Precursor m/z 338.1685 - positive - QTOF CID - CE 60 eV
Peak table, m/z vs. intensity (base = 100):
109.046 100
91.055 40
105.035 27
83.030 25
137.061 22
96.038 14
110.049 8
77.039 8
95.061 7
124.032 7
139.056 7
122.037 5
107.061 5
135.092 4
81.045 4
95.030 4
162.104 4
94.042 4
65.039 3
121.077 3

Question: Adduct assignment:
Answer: [M+H]+
Question: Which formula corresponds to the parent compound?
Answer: C17H21F2N3O2
Question: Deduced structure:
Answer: c1cc(C2CCN(Cc3cccc(OC)c3OC(F)F)CC2)[nH]n1
